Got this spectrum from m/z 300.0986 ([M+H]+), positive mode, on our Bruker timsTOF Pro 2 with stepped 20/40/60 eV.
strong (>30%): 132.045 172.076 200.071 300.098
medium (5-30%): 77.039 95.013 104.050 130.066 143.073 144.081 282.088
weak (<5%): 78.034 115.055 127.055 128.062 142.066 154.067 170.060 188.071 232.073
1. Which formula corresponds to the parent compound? C15H13N3O4
2. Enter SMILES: O=C(Nc1cccc(CN2C(=O)CNC2=O)c1)c1ccco1
